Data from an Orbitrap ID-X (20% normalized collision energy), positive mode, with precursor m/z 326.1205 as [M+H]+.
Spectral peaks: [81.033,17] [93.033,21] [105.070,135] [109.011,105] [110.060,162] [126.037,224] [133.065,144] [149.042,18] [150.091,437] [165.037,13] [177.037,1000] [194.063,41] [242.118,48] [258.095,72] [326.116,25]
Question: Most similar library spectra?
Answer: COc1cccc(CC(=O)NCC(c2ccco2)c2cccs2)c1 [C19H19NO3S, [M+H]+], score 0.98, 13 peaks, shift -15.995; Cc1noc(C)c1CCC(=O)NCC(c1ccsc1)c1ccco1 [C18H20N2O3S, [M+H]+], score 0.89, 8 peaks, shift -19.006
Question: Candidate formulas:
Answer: C9H17F2N7O2S (-0.1 ppm), C19H19NO2S (-1.3 ppm), C17H13F2N5 (-2.1 ppm); 23 CHNOPSFCl formulas within 5 ppm
Question: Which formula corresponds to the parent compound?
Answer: C19H19NO2S
Question: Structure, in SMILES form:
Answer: O=C(CCc1ccccc1)NCC(c1ccco1)c1cccs1
